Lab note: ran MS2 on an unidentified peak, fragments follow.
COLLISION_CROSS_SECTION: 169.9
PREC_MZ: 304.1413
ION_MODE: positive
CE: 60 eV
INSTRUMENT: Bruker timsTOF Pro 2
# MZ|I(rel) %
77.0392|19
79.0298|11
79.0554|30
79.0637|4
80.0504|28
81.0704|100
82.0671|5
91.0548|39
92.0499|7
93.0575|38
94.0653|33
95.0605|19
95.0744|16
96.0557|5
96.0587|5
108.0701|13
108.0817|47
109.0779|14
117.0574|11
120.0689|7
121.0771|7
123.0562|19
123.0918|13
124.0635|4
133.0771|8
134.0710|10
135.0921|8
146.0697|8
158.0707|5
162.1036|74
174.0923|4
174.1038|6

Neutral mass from [M+H]+: 304.1413 - 1.0073 = 303.1340 Da.
Accurate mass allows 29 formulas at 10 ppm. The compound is C14H17N5O3 (+2.9 ppm, 9 rings plus double bonds).
Fragment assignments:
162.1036 C9H12N3+, loss of C5H6N2O3
123.0562 C6H7N2O+, loss of C8H11N3O2
95.0744 C6H9N+, loss of C8H9N4O3
95.0605 C5H7N2+, loss of C9H11N3O3
94.0653 C6H8N+, loss of C8H10N4O3
81.0704 C6H9+, loss of C8H9N5O3
80.0504 C5H6N+, loss of C9H12N4O3
79.0554 C6H7+, loss of C8H11N5O3
77.0392 C6H5+, loss of C8H13N5O3
Formula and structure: C14H17N5O3; N1(c2cnc(C(=O)O)cn2)CCCC(Cc2noc(C)n2)C1
Stereochemistry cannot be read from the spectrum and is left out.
